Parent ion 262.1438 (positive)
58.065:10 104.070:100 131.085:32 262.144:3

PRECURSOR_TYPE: [M+H]+. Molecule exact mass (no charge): 261.1365. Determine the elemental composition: C15H19NO3. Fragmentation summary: 131.085 C10H11+, 104.070 C4H10NO2+, 58.065 C3H8N+. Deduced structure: CCN(CC(=O)O)C(=O)Cc1ccc2c(c1)CCC2. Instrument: Orbitrap ID-X. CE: NCE 20%.
